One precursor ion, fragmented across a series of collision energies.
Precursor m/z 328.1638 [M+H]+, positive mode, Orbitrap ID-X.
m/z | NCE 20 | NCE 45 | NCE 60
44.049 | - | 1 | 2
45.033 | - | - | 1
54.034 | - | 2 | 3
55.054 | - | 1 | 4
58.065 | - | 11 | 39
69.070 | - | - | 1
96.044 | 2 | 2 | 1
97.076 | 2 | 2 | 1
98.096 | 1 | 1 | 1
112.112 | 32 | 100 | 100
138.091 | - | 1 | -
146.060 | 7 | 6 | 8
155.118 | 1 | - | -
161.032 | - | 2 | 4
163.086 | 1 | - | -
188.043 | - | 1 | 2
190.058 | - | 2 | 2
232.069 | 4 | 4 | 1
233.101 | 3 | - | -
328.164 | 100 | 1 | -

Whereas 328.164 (C16H21F3N3O+) is the most intense fragment under gentle conditions, 112.112 (C7H14N+) prevails under harsh ones.
Label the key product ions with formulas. 112.112 C7H14N+, 58.065 C3H8N+. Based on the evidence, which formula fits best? C16H20F3N3O. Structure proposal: O=C(CN1CCCCCC1)NN=Cc1cccc(C(F)(F)F)c1.
